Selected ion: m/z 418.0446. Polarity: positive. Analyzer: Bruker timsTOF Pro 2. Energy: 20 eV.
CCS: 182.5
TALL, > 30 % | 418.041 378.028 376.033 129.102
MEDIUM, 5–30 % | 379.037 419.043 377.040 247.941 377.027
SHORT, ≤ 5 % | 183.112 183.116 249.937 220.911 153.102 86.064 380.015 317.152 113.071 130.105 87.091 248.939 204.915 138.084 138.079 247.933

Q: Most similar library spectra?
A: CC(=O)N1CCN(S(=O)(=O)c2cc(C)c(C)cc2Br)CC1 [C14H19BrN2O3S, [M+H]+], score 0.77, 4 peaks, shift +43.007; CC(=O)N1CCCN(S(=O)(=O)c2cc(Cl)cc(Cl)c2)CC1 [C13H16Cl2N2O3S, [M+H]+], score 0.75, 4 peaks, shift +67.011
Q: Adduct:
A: [M+H]+
Q: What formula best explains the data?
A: C15H20BrN3O4S
Q: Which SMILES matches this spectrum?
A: CC(=O)N1CCN(C(=O)CCNS(=O)(=O)c2ccc(Br)cc2)CC1
Q: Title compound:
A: N-[3-(4-acetylpiperazin-1-yl)-3-oxopropyl]-4-bromobenzene-1-sulfonamide
